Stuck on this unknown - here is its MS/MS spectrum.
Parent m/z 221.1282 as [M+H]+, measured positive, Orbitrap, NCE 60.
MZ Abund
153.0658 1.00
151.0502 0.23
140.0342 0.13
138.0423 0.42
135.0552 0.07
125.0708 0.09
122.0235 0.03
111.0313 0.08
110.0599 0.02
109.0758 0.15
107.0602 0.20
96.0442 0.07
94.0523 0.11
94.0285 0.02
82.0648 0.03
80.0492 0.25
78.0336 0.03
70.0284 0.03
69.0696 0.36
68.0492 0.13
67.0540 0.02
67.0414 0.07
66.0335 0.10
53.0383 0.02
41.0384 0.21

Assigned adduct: [M+H]+. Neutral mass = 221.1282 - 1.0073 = 220.1209 Da.
Against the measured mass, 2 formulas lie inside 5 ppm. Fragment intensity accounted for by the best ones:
C12H16N2O2 -1.2 ppm, 97%
C7H17ClN6 +2.7 ppm, 23%
The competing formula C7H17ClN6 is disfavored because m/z 125.0708, explained by C12H16N2O2 as C6H9N2O+, is not a subformula ion of it.
The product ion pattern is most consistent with C12H16N2O2 (mass error -1.2 ppm, RDBE 6).
Annotated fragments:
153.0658 C7H9N2O2+, loss of C5H8
151.0502 C7H7N2O2+, loss of C5H10
138.0423 C6H6N2O2+, loss of C6H11
109.0758 C6H9N2+, loss of C6H8O2
107.0602 C6H7N2+, loss of C6H10O2
80.0492 C5H6N+, loss of C7H11NO2
69.0696 C5H9+, loss of C7H8N2O2
68.0492 C4H6N+, loss of C8H11NO2
41.0384 C3H5+, loss of C9H12N2O2
Substructure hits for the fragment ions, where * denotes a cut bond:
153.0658 *N(C)c1cc(C(=O)O)ccn1
151.0502 *N(C)c1cc(C(=O)O)ccn1
138.0423 *N(*)c1cc(C(=O)O)ccn1
109.0758 *c1ccnc(N(*)C)c1
Spectrum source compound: N(C)(c1cc(C(=O)O)ccn1)C1CCCC1, C12H16N2O2.
